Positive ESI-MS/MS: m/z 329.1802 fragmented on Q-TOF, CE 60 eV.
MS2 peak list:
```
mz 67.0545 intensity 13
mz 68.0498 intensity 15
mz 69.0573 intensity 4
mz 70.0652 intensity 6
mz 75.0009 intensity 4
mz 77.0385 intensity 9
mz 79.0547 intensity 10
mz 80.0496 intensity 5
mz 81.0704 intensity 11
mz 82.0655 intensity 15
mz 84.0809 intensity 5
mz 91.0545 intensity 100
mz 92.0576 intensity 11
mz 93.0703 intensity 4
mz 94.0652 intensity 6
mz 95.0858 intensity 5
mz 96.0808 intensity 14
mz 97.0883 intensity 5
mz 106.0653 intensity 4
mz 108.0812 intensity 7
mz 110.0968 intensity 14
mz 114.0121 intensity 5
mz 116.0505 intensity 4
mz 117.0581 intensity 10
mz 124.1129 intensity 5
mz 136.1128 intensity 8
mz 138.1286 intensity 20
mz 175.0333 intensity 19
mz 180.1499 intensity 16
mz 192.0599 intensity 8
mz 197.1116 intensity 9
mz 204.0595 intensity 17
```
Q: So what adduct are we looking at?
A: [M+H]+
Q: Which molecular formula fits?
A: C18H24N4S
Q: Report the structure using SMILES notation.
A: c1ccc(Cc2nnc(N3CCCC(C4CCNC4)C3)s2)cc1
Q: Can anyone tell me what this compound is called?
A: 1-(5-benzyl-1,3,4-thiadiazol-2-yl)-3-(pyrrolidin-3-yl)piperidine
